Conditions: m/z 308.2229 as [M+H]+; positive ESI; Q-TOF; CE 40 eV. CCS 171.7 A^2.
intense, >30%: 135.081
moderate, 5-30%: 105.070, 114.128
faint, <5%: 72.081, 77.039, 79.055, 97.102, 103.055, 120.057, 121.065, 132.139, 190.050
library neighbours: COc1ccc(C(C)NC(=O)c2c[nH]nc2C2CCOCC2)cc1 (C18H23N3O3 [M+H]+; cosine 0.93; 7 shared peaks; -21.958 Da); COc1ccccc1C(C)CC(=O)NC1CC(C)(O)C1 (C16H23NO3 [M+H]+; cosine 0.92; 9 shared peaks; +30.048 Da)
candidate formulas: C18H29NO3 (+2.9 ppm), C16H31F2NS (+3.6 ppm), C13H30ClN5O (+5.6 ppm); 10 CHNOPSFCl formulas within 10 ppm
formula: C18H29NO3
rdbe: 5
smiles: CCC(NC(=O)CC(C)c1ccccc1OC)C(O)C(C)C
name: N-(4-hydroxy-5-methylhexan-3-yl)-3-(2-methoxyphenyl)butanamide
